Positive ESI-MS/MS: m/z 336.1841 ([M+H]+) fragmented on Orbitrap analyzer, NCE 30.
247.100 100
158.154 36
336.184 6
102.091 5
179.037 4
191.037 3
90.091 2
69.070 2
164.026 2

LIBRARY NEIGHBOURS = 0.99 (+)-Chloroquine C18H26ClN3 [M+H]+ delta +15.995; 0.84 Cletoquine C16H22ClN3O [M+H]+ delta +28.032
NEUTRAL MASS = 335.1764
CANDIDATE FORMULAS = C13H23F2N5O3 (-0.2 ppm), C18H26ClN3O (+1.1 ppm), C15H27ClFN3O2 (-2.3 ppm); 14 CHNOPSFCl formulas within 5 ppm
FORMULA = C18H26ClN3O
RDBE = 7
CLASS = Organoheterocyclic compounds > Quinolines and derivatives > Aminoquinolines and derivatives
SMILES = CCN(CCO)CCCC(C)Nc1ccnc2cc(Cl)ccc12
NAME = Hydroxychloroquine
